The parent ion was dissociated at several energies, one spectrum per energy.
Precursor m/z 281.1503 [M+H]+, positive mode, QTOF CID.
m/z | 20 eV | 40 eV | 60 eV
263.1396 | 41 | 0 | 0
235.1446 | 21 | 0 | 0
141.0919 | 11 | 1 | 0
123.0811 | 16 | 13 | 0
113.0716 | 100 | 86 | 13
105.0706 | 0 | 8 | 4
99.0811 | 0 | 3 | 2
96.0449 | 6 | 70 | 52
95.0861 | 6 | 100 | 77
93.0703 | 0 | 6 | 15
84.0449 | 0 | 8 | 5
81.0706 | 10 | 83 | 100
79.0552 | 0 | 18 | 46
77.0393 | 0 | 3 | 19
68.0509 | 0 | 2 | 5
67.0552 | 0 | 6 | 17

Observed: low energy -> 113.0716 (C5H9N2O+) base peak; high energy -> 81.0706 (C6H9+) base peak.
fragments: 263.1396 C14H19N2O3+; 235.1446 C13H19N2O2+; 141.0919 C8H13O2+; 123.0811 C8H11O+; 113.0716 C5H9N2O+; 96.0449 C5H6NO+; 95.0861 C7H11+; 93.0703 C7H9+
formula: C14H20N2O4
smiles: Cc1conc1CNC(=O)CC1CCC(C(=O)O)CC1
name: 4-({[(4-methyl-1,2-oxazol-3-yl)methyl]carbamoyl}methyl)cyclohexane-1-carboxylic acid
